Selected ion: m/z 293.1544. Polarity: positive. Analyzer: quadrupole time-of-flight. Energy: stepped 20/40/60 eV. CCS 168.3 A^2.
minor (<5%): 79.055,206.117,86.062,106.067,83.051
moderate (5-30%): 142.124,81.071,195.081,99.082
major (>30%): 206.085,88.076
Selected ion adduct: [M+H]+. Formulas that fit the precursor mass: C13H20N6S (+0.4 ppm), C12H24N2O4S (+4.9 ppm), C12H25ClN4S (-5.9 ppm); 21 CHNOPSFCl formulas within 10 ppm. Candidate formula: C12H24N2O4S. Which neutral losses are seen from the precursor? C4H9NO (morpholine) to 206.085. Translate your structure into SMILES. CC(C)CCC(=O)NCCS(=O)(=O)N1CCOCC1.
